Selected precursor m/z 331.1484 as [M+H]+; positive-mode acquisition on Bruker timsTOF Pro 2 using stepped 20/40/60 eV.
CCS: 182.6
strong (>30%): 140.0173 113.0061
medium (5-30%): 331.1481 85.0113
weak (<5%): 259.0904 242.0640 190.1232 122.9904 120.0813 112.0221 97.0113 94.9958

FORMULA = C18H22N2O2S
SMILES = CC1(C)COC(c2ccccc2)CN1Cc1cc(C(N)=O)cs1
NAME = 5-[(5,5-dimethyl-2-phenylmorpholin-4-yl)methyl]thiophene-3-carboxamide
